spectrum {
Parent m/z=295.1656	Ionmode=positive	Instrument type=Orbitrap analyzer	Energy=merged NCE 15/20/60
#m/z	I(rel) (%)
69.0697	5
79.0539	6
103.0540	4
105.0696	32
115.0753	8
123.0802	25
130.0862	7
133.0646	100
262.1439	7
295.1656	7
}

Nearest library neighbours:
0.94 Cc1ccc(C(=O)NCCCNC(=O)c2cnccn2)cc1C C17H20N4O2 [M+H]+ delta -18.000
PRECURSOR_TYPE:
[M+H]+
What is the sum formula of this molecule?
C15H22N2O4
Structure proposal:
Cc1cc(C)cc(C(=O)NOCCCCCC(=O)NO)c1
